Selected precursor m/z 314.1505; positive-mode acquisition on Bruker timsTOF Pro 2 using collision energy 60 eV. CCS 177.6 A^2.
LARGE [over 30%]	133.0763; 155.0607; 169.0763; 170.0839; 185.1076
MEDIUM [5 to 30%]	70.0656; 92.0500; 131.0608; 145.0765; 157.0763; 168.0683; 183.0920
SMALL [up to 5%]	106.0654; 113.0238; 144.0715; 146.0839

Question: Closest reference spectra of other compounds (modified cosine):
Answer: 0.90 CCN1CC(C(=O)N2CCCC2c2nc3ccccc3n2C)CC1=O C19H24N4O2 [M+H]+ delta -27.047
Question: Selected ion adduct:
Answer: [M+H]+
Question: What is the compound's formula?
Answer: C17H19N3O3
Question: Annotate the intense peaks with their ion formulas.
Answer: 170.0839 C11H10N2+, 169.0763 C11H9N2+, 133.0763 C8H9N2+
Question: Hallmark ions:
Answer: 70.0656 = pyrrolinium (proline/pyrrolidine immonium)
Question: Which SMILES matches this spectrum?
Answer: Cn1c(C2CCCN2C(=O)C2CC2C(=O)O)nc2ccccc21
